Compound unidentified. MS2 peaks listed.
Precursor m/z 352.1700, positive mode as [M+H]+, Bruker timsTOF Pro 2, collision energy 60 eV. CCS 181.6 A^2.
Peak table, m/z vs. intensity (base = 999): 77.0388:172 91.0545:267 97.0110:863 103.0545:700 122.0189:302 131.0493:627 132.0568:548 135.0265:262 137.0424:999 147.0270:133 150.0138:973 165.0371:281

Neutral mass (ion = [M+H]+): 352.1700 - 1.0073 = 351.1627 Da.
Considering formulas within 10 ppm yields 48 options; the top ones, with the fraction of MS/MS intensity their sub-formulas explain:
C17H25N3O3S +3.0 ppm, 100%
C11H26N7O2PS +6.0 ppm, 88%
C12H23F2N7OS -7.3 ppm, 88%
C10H22FN9O2S +7.4 ppm, 88%
C14H21N7O4 -7.9 ppm, 81%
Taking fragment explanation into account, C17H25N3O3S ranks highest (+3.0 ppm; RDBE 7).
Product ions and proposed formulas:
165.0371 C9H9OS+, loss of C8H17N3O2
147.0270 C9H7S+, loss of C8H19N3O3
137.0424 C8H9S+, loss of C9H17N3O3
135.0265 C8H7S+, loss of C9H19N3O3
132.0568 C7H6N3+, loss of C10H20O3S
122.0189 C7H6S+, loss of C10H20N3O3
97.0110 C5H5S+, loss of C12H21N3O3
Assign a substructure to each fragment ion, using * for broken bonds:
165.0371 *C(=O)C1CC1c1sccc1C
137.0424 *C1CC1c1sccc1C
135.0265 *C1CC1c1sccc1C
122.0189 *c1ccsc1C1CC1*
Verdict: Cc1ccsc1C1CC1C(=O)N1CCOC(CN(C)CC(N)=O)C1 (formula C17H25N3O3S).
